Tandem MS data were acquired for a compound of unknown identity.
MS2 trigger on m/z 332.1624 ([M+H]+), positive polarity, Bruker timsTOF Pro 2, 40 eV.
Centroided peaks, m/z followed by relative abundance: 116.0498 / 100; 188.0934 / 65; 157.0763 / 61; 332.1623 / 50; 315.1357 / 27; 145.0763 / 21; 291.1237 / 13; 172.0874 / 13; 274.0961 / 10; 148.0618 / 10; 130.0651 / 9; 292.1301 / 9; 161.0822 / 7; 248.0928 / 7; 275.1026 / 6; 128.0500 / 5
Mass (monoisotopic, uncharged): 331.1545
Proposed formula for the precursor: C18H18N7+
Annotated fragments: 315.1357 C18H15N6+; 291.1237 C15H13N7+; 188.0934 C9H10N5+; 157.0763 C10H9N2+; 145.0763 C9H9N2+
Which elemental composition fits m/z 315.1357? C18H15N6+
What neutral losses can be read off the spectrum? H3N (ammonia) to 315.1357
Q: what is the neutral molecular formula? C18H17N7
Anyone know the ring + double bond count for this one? 14
Which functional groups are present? aniline nitrogen; benzene ring; imidazole; pyrimidine
Propose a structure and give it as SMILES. Cc1nc(CNc2ncnc3c2ncn3C2CC2)nc2ccccc12
